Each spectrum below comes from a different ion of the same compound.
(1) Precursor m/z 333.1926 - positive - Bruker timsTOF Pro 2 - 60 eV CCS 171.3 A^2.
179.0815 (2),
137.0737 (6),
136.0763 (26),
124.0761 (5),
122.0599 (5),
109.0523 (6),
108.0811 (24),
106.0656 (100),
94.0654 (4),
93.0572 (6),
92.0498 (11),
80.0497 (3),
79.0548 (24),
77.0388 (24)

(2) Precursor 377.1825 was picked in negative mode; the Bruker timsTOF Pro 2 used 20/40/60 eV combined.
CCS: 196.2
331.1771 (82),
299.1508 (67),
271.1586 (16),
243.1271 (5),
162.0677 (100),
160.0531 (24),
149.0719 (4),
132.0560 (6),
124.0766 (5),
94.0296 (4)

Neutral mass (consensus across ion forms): 332.1853 from 333.1926 as [M+H]+, 332.1843 from 377.1825 as [M+HCOO]-
Formula: C17H24N4O3
Fragments: from the [M+H]+ precursor, 136.0763 C8H10NO+, 108.0811 C7H10N+, 106.0656 C7H8N+, 92.0498 C6H6N+, 77.0388 C6H5+
Smiles: CCc1noc(CC)c1CNC(=O)NCc1ccc(C)nc1OC
